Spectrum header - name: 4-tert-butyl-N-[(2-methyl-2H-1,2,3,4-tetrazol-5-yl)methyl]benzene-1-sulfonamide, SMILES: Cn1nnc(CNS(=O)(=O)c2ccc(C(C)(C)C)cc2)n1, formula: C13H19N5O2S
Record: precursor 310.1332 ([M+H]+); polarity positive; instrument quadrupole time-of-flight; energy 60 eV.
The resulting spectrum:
77.0397:34 79.0553:23 91.0554:100 93.0708:7 103.0551:23 105.0710:80 107.0873:3 115.0554:29 117.0710:42 131.0866:8 133.1018:5
